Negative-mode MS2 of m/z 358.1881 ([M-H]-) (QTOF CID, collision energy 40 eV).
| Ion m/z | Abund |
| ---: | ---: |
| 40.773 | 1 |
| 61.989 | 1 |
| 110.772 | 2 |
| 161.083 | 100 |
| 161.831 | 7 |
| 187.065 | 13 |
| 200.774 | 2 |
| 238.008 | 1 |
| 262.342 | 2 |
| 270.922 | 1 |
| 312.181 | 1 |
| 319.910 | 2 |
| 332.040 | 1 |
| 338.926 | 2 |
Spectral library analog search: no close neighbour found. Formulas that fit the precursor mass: C18H25N5O3 (-1.0 ppm), C16H22FN9 (-7.9 ppm), C10H30ClN9OS (-8.0 ppm), C13H31FN3O5P (-8.8 ppm), C19H23F2N5 (+9.0 ppm); 42 CHNOPSFCl formulas within 10 ppm. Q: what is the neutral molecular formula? C18H25N5O3. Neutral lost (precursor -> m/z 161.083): C10H15NO3. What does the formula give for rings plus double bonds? 9. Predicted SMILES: Cc1nn(C)c2ncc(NC(=O)N3CC(C)OC4(CCOCC4)C3)cc12.
